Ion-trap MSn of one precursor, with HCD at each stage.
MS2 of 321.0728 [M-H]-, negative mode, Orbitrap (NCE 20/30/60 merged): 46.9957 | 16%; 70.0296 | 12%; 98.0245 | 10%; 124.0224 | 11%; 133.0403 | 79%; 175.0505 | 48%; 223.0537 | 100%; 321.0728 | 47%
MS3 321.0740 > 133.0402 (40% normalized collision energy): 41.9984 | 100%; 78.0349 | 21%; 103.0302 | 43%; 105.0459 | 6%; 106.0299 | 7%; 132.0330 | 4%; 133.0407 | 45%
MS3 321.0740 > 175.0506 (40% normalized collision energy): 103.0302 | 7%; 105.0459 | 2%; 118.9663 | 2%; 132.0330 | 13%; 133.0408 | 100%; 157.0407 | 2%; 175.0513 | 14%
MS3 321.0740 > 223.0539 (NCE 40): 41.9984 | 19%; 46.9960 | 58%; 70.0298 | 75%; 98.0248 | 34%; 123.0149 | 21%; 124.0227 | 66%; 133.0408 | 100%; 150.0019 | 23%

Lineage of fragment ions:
C15H17N2O2S2- -(C8H12OS2)-> C7H5N2O-
C15H17N2O2S2- -(C6H10S2)-> C9H7N2O2-
C15H17N2O2S2- -(C5H6S)-> C10H11N2O2S-
1. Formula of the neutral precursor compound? C15H18N2O2S2
2. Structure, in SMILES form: CSc1ncccc1C(=O)NCC(C)(O)Cc1ccsc1
